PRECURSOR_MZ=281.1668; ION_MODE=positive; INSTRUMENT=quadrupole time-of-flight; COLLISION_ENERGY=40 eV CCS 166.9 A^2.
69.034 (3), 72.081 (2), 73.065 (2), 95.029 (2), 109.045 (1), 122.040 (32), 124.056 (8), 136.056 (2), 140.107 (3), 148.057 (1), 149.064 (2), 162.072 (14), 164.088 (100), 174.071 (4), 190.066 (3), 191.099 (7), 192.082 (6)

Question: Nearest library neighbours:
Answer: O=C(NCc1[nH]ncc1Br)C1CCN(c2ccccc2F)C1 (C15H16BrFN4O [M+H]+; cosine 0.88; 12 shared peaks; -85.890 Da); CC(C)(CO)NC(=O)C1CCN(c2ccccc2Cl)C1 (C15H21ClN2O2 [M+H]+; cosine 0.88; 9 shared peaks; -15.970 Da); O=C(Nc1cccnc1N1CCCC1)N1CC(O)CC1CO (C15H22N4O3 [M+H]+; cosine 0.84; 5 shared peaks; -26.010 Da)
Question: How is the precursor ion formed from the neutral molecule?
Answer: [M+H]+
Question: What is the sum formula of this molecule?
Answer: C15H21FN2O2
Question: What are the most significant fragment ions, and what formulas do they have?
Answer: 164.088 C10H11FN+; 162.072 C10H9FN+; 122.040 C7H5FN+
Question: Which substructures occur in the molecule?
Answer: amide, alcohol, aniline nitrogen, benzene ring, pyrrolidine, aryl fluoride
Question: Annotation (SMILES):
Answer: CC(C)(CO)NC(=O)C1CCN(c2ccccc2F)C1
